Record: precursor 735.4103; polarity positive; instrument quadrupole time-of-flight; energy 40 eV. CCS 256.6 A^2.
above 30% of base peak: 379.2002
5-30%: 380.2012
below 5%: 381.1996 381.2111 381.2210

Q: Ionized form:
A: [2M+Na]+
Q: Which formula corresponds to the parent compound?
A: C21H28N2O3
